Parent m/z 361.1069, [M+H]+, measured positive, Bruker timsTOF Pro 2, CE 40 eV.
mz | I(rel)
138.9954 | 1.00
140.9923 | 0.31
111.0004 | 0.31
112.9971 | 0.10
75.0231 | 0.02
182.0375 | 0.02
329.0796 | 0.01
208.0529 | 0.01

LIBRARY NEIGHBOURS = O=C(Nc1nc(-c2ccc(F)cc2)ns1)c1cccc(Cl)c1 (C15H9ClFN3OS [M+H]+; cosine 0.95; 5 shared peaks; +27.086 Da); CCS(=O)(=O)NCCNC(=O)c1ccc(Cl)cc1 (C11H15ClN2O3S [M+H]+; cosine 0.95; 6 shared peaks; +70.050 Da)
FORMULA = C17H17ClN4O3
FRAGMENTS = 138.9954 C7H4ClO+; 111.0004 C6H4Cl+
SMILES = COC(=O)c1cnc(N2CCN(C(=O)c3cccc(Cl)c3)CC2)nc1
